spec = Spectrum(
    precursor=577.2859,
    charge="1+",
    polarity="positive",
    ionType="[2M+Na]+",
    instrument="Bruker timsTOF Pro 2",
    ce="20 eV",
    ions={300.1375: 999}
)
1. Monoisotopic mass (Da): 277.1478
2. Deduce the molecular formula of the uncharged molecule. C16H20FNO2
